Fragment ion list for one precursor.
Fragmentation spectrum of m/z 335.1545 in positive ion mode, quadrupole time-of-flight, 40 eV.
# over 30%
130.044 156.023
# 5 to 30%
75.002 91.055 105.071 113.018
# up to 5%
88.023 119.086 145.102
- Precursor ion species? [M+H]+
- Identify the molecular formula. C16H22N4O2S
- What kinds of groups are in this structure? alcohol, urea, benzene ring
- Best-matching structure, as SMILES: CCc1nnc(NC(=O)NC(c2ccccc2)C(C)(C)CO)s1
